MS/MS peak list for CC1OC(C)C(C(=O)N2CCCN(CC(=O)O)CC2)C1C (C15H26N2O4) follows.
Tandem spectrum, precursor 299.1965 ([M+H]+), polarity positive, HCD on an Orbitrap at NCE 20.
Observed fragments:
strong (>30%): 159.113 [C7H15N2O2+] 198.149 [C11H20NO2+] 255.170 [C13H23N2O3+] 299.196 [C15H27N2O4+]
medium (5-30%): 97.065 [C6H9O+] 281.186 [C15H25N2O3+]
weak (<5%): 157.061 [C6H9N2O3+] 185.092 [C8H13N2O3+]
